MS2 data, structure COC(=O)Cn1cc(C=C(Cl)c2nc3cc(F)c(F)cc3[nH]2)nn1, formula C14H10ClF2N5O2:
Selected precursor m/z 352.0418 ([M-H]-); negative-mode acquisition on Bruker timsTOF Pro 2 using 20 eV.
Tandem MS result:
215.030; 51% | 228.038; 8% | 229.046; 16% | 244.069; 2% | 251.007; 33% | 256.033; 2%
257.041; 2% | 261.049; 13% | 288.059; 100% | 316.065; 18% C14H8F2N5O2- | 352.042; 24% C14H9ClF2N5O2-
CCS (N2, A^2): 182.9
